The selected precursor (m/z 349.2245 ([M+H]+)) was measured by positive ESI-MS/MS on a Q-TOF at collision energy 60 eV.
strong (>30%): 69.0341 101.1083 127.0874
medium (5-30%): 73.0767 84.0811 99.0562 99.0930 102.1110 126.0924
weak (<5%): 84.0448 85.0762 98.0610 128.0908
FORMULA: C18H28N4O3
SMILES: Cc1noc(C)c1C(C)CNC(=O)N1CCCN(C(=O)C2CC2)CC1
